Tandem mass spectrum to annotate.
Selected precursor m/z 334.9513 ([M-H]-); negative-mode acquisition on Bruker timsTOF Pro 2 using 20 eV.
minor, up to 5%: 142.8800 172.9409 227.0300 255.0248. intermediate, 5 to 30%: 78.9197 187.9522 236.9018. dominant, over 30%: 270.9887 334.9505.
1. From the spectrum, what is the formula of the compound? C10H10BrFN2O3S
2. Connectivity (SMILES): NC(=O)C1(NS(=O)(=O)c2cc(F)ccc2Br)CC1
3. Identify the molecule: 1-(2-bromo-5-fluorobenzenesulfonamido)cyclopropane-1-carboxamide
